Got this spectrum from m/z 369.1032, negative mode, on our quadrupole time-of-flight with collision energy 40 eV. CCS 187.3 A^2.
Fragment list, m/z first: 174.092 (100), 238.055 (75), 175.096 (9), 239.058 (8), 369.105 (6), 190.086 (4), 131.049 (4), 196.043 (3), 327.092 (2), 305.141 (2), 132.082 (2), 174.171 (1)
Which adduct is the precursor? [M-H]-
Based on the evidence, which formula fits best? C18H18N4O3S
2D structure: CC(=O)N1c2ccc(S(=O)(=O)Nc3cccc4cn[nH]c34)cc2CC1C
